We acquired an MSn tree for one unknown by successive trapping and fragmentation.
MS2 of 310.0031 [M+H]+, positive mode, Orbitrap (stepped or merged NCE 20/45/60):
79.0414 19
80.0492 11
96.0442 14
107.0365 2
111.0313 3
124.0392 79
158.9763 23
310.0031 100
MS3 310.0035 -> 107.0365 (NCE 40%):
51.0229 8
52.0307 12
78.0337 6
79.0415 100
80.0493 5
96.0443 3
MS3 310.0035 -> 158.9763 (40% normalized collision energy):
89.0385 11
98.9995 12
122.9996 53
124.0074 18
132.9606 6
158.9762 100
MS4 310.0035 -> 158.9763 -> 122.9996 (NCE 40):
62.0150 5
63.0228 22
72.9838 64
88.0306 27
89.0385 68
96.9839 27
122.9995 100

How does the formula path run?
C14H10Cl2NO3+ -(C8H5Cl2O2)-> C6H5NO+
C14H10Cl2NO3+ -(C7H5NO3)-> C7H5Cl2+ -(ClH)-> C7H4Cl+
Elemental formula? C14H9Cl2NO3. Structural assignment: O=C(COC(=O)c1ccncc1)c1ccc(Cl)c(Cl)c1.
